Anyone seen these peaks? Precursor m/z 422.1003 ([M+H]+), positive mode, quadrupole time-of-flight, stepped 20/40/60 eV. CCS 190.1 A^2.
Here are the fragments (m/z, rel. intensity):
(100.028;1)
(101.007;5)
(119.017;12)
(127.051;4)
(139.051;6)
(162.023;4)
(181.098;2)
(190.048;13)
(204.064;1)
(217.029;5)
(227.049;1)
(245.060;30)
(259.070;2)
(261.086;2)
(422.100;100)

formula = C16H18F3N3O5S
smiles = C1CC(NC(=O)NCC2CS(=O)(=O)C2)C(=O)N1c1cccc(OC(F)(F)F)c1
